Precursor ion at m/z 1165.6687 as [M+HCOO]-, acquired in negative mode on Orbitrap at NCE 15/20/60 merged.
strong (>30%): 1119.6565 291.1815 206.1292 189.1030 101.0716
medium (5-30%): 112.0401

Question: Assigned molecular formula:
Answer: C62H84N14O6
Question: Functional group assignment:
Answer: amide, lactam, secondary amine, benzene ring, pyrrolidine
Question: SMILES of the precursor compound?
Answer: CNC(C)C(=O)NC1CCCCC2CCC(C(=O)NC(c3ccccc3)c3cn(CCCCc4ccc(CCCCn5cc(C(NC(=O)C6CCC7CCCCC(NC(=O)C(C)NC)C(=O)N76)c6ccccc6)nn5)cc4)nn3)N2C1=O
